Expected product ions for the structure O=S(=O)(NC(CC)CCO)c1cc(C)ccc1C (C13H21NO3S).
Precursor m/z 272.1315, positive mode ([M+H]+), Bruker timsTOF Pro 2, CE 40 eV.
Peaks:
105.0700 999 C8H9+
79.0544 153
103.0548 140 C8H7+
77.0386 108 C6H5+
107.0859 51 C8H11+
91.0549 45 C7H7+
69.0699 28 C5H9+
CCS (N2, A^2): 157.3
